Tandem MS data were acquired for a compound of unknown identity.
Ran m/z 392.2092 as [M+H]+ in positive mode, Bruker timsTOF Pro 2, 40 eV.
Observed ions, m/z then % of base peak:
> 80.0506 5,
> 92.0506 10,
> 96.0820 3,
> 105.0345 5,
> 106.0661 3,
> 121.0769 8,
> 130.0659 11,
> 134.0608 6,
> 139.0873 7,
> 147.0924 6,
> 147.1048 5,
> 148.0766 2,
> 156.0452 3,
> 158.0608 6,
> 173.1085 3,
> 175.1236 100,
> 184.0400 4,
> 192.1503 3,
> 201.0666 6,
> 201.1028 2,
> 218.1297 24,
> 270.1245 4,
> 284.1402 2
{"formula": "C22H25N5O2", "smiles": "c1(NC(=O)NC2CCN(Cc3ccncc3)CC2)c(C)noc1-c1ccccc1"}
